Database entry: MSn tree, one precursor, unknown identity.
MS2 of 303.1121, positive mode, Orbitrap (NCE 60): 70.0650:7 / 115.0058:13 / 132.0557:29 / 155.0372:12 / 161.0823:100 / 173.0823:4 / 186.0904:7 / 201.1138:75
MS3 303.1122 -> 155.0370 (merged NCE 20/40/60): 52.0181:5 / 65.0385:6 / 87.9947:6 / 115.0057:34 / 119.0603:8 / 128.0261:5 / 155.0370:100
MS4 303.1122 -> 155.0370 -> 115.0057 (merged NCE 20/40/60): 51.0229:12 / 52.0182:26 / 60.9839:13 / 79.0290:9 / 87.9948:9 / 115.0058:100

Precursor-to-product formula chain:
C14H16ClN6+ -(C7H8N4)-> C7H8ClN2+ -(C3H4)-> C4H4ClN2+
Adduct	[M+H]+
Formula	C14H15ClN6
Smiles	C1(Cn2cc(Cl)cn2)CN(c2ncnc3c2ccn3C)C1
